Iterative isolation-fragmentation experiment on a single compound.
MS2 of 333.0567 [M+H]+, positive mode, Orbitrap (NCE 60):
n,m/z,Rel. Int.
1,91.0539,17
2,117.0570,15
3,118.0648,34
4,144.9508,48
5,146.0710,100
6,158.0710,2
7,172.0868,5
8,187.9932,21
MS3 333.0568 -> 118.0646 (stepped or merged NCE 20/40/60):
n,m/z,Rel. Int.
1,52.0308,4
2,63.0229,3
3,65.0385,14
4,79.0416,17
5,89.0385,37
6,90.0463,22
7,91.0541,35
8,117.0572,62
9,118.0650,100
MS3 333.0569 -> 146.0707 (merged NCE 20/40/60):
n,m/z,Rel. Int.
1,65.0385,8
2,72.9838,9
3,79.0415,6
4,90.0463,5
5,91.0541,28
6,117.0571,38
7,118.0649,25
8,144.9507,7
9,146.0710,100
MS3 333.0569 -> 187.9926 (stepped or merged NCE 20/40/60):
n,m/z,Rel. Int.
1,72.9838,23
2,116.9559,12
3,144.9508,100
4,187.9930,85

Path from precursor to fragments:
C15H14ClN4OS+ -(C7H6ClNOS)-> C8H8N3+
C15H14ClN4OS+ -(C8H7N3)-> C7H7ClNOS+
{"formula": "C15H13ClN4OS", "smiles": "O=C(NCCn1ccc(-c2ccncc2)n1)c1ccc(Cl)s1"}
